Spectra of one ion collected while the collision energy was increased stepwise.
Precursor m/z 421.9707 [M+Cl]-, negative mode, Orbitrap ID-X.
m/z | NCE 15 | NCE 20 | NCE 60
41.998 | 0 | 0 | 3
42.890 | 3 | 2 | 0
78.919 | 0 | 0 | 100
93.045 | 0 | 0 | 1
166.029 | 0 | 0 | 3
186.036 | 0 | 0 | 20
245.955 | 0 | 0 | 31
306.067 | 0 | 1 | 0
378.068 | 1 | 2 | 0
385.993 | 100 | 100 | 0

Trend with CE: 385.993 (C17H10BrFN3O2-) dominant early, 78.919 (Br-) dominant late.
1. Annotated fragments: 385.993 C17H10BrFN3O2-, 245.955 C11H5BrNO-, 186.036 C11H5FNO-, 78.919 Br-
2. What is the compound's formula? C17H11BrFN3O2
3. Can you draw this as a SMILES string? O=C(Nc1cccnc1)c1cc(C(=O)c2c(F)cccc2Br)c[nH]1
4. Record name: ERK5-IN-2
